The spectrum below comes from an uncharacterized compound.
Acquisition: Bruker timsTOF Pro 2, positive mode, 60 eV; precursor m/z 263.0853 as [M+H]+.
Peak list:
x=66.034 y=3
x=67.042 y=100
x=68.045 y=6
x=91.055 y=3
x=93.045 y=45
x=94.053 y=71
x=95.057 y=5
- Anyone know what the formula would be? C13H14N2O2S
- Annotated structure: Cc1ccc(S(=O)(=O)Nc2cccnc2)c(C)c1
- What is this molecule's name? 2,4-dimethyl-N-(pyridin-3-yl)benzene-1-sulfonamide
